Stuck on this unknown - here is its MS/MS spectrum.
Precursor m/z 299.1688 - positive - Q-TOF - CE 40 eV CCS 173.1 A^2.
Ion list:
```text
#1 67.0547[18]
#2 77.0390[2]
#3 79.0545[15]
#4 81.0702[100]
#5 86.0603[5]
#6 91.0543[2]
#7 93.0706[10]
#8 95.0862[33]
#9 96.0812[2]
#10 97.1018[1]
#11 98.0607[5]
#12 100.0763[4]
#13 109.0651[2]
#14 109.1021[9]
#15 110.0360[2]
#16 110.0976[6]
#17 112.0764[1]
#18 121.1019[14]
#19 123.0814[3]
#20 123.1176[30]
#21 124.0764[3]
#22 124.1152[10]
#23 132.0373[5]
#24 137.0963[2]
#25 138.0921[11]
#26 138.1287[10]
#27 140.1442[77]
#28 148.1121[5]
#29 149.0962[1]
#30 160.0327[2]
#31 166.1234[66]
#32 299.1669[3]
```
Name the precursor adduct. [M+H]+. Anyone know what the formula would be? C14H20F2N4O. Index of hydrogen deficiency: 6. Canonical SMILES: O=C(Nc1cnn(C(F)F)c1)N1CCC2(CCCC2)CC1.
